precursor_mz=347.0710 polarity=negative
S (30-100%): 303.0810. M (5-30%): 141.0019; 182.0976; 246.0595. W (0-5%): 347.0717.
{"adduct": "[M-H]-", "formula": "C16H16N2O5S", "smiles": "CNC(=O)c1ccc(S(=O)(=O)Nc2cccc(CC(=O)O)c2)cc1", "instrument": "Bruker timsTOF Pro 2", "collision_energy": "20 eV", "ccs": "170.8"}
